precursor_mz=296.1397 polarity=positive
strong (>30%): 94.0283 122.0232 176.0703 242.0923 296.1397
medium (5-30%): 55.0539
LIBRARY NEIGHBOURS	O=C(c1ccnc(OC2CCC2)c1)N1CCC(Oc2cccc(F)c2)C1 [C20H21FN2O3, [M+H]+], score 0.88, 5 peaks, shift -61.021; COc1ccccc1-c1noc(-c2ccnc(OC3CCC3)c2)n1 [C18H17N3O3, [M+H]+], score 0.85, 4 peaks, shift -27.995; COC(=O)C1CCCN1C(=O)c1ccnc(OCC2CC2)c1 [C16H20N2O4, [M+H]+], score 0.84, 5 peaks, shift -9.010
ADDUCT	[M+H-H2O]+
CANDIDATE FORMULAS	C17H19N3O3 (+1.1 ppm), C13H23F3NO2P (+3.6 ppm), C12H20ClN7O (+3.8 ppm); 17 CHNOPSFCl formulas within 5 ppm
FORMULA	C17H19N3O3
FRAGMENTS	242.0923 C13H12N3O2+, 176.0703 C10H10NO2+, 122.0232 C6H4NO2+, 94.0283 C5H4NO+, 55.0539 C4H7+
SMILES	c1(OCC2CC2)cc(C(=O)NCC(O)c2ccccn2)ccn1
INSTRUMENT	Orbitrap ID-X
COLLISION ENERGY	stepped or merged NCE 20/30/60
